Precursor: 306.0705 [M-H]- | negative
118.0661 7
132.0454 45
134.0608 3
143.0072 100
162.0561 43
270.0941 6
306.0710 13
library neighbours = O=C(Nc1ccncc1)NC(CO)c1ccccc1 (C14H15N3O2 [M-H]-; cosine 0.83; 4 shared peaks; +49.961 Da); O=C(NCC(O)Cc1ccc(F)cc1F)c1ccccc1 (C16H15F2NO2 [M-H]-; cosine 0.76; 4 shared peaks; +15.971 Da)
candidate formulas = C11H12F3N3O4 (-0.7 ppm), C16H15ClFNO2 (+0.8 ppm), C9H17N5O3S2 (+1.6 ppm), C13H13N3O6 (-8.7 ppm); 54 CHNOPSFCl formulas within 10 ppm
formula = C16H15ClFNO2
fragments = 270.0941 C16H13FNO2-, 162.0561 C9H8NO2-, 143.0072 C7H5ClF-, 132.0454 C8H6NO-, 118.0661 C8H8N-
groups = amide, alcohol, benzene ring, aryl fluoride, aryl chloride
smiles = c1cc(CC(=O)Nc2cc(CO)ccc2C)c(Cl)cc1F
instrument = Bruker timsTOF Pro 2
collision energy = stepped 20/40/60 eV
ccs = 173.0
